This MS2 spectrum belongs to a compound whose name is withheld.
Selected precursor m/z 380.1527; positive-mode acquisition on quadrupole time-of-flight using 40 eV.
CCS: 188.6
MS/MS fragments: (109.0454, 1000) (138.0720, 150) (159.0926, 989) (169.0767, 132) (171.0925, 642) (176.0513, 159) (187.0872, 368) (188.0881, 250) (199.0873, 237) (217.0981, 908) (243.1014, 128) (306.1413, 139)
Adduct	[M+H]+
Formula	C20H18FN5O2
Smiles	O=C(Nc1ccccc1N1CCCC1=O)c1cn(Cc2cccc(F)c2)nn1
